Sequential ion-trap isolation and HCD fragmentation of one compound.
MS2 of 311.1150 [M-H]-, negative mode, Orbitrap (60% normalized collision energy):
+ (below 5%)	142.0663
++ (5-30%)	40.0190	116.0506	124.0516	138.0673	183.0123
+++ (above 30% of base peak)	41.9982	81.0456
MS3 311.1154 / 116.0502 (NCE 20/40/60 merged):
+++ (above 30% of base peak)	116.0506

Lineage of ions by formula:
C16H15N4O3-, minus C8H9N3O3 gives C8H6N-
What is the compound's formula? C16H16N4O3
Enter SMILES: c1c(C(=O)NC(Cc2c[nH]c3ccccc23)C(=O)O)n[nH]c1C
What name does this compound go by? 3-(1H-indol-3-yl)-2-[(5-methyl-1H-pyrazol-3-yl)formamido]propanoic acid
